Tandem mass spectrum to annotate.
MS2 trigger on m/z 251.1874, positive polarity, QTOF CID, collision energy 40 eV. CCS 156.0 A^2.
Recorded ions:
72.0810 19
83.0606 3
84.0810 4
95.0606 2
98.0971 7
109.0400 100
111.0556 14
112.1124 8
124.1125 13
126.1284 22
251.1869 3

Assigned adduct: [M+H]+. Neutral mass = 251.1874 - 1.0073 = 250.1801 Da.
5 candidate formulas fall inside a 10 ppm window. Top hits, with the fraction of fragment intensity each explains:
C10H23FN4O2 -1.5 ppm, 31%
C13H22N4O +3.0 ppm, 100%
C11H27N2O2P -3.6 ppm, 31%
C12H27ClN2O -4.3 ppm, 10%
On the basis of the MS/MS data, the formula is C13H22N4O (+3.0 ppm; 5 rings and double bonds).
Sub-formulas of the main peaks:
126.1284 C8H16N+, loss of C5H7N3O
124.1125 C8H14N+, loss of C5H9N3O
112.1124 C7H14N+, loss of C6H9N3O
111.0556 C5H7N2O+, loss of C8H16N2
109.0400 C5H5N2O+, loss of C8H18N2
98.0971 C6H12N+, loss of C7H11N3O
72.0810 C4H10N+, loss of C9H13N3O
Q: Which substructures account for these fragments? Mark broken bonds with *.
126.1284 *CC1CCCN(CC)C1
124.1125 *CC1CCCN(CC)C1
112.1124 *C1CCCN(CC)C1
111.0556 *C(=O)c1ccn(C)n1
It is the C13H22N4O compound drawn as CCN1CCCC(CNC(=O)c2ccn(C)n2)C1.
